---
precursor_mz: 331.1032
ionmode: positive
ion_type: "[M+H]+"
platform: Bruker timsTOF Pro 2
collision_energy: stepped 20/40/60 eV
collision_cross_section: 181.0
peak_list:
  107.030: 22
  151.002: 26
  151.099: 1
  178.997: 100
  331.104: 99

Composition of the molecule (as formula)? C16H15FN4OS. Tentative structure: CCc1nnc2n1CCN(C(=O)c1cc3cc(F)ccc3s1)C2.
